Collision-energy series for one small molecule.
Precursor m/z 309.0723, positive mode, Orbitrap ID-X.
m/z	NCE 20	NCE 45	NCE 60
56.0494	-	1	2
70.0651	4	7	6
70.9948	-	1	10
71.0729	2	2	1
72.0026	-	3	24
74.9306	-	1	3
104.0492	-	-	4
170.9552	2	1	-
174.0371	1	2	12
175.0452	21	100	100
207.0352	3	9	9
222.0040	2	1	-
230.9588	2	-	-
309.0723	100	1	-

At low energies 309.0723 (C14H17N2O2S2+) dominates the spectrum; 175.0452 (C10H9NS+) does so at high energies.
1. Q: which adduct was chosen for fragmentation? [M+H]+
2. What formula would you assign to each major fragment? 175.0452 C10H9NS+; 174.0371 C10H8NS+
3. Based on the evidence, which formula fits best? C14H16N2O2S2
4. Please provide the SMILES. Cc1csc(-c2ccc(S(=O)(=O)NC3(C)CC3)cc2)n1
